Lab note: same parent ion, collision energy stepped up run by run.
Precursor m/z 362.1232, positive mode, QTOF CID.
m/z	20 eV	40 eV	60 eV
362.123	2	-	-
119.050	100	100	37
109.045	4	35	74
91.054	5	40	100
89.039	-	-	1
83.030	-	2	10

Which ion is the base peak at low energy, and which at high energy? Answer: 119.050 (C8H7O+) and 91.054 (C7H7+), respectively.
What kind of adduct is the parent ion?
[M+H]+
Note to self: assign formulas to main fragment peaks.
119.050 C8H7O+, 109.045 C7H6F+, 91.054 C7H7+
Which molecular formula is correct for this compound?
C19H20FNO3S
Please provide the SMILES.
Cc1ccccc1C(=O)N(Cc1ccccc1F)C1CCS(=O)(=O)C1
Exam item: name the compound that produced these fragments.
N-(1,1-dioxo-1lambda6-thiolan-3-yl)-N-[(2-fluorophenyl)methyl]-2-methylbenzamide
